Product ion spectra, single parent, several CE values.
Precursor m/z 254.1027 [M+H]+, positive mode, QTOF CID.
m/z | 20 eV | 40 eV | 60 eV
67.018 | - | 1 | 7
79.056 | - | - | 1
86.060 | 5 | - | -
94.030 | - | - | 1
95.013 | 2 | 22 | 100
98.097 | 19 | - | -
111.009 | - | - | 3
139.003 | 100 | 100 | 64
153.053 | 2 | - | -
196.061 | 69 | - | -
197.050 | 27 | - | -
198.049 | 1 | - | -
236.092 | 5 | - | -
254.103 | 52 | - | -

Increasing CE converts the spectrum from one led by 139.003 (C6H3O4+) to one led by 95.013 (C5H3O2+).
Fragments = 196.061 C9H10NO4+, 139.003 C6H3O4+, 98.097 C6H12N+, 95.013 C5H3O2+
Formula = C12H15NO5
Smiles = CC1CN(C(=O)c2ccc(C(=O)O)o2)C(C)CO1
